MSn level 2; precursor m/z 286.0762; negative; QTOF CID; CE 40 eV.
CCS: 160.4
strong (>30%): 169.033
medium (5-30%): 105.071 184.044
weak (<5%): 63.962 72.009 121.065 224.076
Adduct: [M-H]-
Formula: C12H17NO5S
Smiles: CCc1ccccc1S(=O)(=O)NC(C(=O)O)C(C)O
Name: (2S,3S)-2-(2-ethylbenzenesulfonamido)-3-hydroxybutanoic acid
